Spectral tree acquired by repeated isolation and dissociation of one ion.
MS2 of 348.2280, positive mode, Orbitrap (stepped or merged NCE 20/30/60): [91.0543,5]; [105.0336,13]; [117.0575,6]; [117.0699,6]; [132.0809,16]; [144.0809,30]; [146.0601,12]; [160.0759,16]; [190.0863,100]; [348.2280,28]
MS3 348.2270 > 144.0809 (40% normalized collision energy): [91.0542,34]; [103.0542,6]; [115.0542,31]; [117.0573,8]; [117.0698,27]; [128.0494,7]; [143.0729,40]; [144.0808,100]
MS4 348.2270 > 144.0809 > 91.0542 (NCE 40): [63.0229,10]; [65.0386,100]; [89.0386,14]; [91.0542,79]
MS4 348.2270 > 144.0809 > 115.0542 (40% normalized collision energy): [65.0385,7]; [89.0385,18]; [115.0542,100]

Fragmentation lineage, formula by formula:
C19H30N3O3+ -(C9H20N2O3)-> C10H10N+ -(C3H3N)-> C7H7+
C19H30N3O3+ -(C9H20N2O3)-> C10H10N+ -(CH3N)-> C9H7+
- Adduct: [M+H]+
- Identify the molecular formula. C19H29N3O3
- Structure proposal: C1CN(C(=O)c2ccccc2N2CCOCC2)CCN1CC(C)(C)O
